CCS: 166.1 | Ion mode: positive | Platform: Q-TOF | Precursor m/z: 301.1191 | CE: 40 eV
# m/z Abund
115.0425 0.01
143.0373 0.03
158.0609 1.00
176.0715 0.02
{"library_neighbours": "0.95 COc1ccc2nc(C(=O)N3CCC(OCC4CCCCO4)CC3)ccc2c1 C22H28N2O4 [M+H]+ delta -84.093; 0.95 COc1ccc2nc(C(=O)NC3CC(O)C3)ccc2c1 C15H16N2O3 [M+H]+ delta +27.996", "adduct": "[M+H]+", "formula": "C16H16N2O4", "groups": "carboxylic acid; amide; methoxy; benzene ring; pyridine", "smiles": "COc1ccc2nc(C(=O)N(CC(=O)O)C3CC3)ccc2c1"}
